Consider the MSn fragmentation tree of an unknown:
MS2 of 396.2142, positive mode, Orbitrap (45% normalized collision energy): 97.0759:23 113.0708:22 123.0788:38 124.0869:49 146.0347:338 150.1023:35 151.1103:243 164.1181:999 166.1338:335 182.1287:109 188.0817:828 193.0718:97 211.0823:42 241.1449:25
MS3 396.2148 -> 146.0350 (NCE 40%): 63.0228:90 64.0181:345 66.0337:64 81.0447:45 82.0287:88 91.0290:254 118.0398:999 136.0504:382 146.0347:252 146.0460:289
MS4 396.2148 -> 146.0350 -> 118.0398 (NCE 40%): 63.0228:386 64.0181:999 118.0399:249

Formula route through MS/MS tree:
C20H26N7O2+ -(C13H22N4O)-> C7H4N3O+ -(CO)-> C6H4N3+
adduct: [M+H]+
formula: C20H25N7O2
smiles: Cc1cc(N2CCCC(NC(=O)c3cnc4c(cnn4C(C)C)c3)C2=O)n(C)n1
